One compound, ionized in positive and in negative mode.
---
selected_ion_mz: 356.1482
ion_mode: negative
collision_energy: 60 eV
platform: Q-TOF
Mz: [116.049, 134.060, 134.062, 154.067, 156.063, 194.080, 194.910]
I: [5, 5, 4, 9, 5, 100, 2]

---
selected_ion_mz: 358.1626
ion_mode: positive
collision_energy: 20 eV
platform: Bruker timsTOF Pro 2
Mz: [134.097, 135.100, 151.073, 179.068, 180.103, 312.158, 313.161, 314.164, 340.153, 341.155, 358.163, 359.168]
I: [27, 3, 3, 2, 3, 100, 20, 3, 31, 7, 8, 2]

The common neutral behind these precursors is 357.1555 from 356.1482 as [M-H]-, 357.1553 from 358.1626 as [M+H]+.
Q: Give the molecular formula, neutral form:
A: C18H22F3NO3
Q: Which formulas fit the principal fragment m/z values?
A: from the [M-H]- precursor, 194.080 C8H11F3NO-; 156.063 C8H8F2N-; 154.067 C8H9FNO-; 134.060 C8H8NO-
Q: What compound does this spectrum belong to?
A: 2-methyl-2-phenyl-3-{[3-(trifluoromethyl)cyclohexyl]formamido}propanoic acid
Q: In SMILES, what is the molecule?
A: C(=O)(NCC(C)(C(=O)O)c1ccccc1)C1CCCC(C(F)(F)F)C1
